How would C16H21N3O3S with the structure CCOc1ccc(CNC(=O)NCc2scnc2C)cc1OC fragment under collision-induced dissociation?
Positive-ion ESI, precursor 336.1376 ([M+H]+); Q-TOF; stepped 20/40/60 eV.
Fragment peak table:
<peak_mz>94.0420 100.0224 112.0224 113.0301 122.0370 127.0332 137.0604 155.0283 165.0916 336.1391</peak_mz>
<abundance>3 7 9 15 6 3 33 67 22 100</abundance>
